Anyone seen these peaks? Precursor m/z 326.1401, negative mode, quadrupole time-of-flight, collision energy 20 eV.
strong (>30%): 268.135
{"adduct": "[M-H]-", "candidate_formulas": "C11H23ClFN5O3 (+0.1 ppm), C10H23FN5O4P (+0.6 ppm), C19H21NO4 (+1.0 ppm); 40 CHNOPSFCl formulas within 10 ppm", "formula": "C19H21NO4", "precursor_ion": "C19H20NO4-", "fragments": "268.135 C17H18NO2-", "smiles": "Cc1ccc(N(C)C(=O)c2cc(C)c(OCC(=O)O)c(C)c2)cc1"}
